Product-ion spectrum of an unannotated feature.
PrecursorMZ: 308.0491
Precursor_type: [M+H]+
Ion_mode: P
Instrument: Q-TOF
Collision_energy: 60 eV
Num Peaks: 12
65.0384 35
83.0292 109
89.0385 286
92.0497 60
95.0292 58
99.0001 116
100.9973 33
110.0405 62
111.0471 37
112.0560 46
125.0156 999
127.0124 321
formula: C15H11ClFNO3
smiles: c1(C(=O)O)cc(NC(=O)Cc2cccc(Cl)c2)ccc1F
